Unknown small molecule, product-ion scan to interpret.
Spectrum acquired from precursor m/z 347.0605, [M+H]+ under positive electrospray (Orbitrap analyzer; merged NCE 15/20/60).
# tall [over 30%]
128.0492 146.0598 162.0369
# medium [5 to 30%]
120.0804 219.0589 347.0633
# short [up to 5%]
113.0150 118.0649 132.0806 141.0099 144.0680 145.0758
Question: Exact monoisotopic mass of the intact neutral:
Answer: 346.0543
Question: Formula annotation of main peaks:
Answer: 219.0589 C11H11N2OS+, 162.0369 C9H8NS+, 120.0804 C8H10N+
Question: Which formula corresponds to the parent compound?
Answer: C17H15ClN2O2S
Question: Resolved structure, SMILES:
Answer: O=C(COc1ccccc1Cl)NC(=S)N1CCc2ccccc21
